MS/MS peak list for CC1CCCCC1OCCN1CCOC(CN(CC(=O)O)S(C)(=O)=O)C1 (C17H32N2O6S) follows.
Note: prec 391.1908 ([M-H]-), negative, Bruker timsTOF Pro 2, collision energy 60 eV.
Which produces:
+++ [30-100%] | 78.986 [CH3O2S-]; 63.964 [O2S-]; 313.213 [C16H29N2O4-]; 111.081 [C7H11O-]
++ [5-30%] | 113.097 [C7H13O-]
